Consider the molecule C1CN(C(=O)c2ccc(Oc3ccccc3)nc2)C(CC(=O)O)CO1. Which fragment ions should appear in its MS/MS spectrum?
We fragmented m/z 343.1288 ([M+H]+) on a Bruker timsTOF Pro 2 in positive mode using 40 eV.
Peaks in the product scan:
69.0703	16
95.0138	3
115.0542	2
130.0501	3
142.0646	6
170.0605	23
172.0748	2
198.0557	100
200.0712	12
216.0668	6
343.1327	5
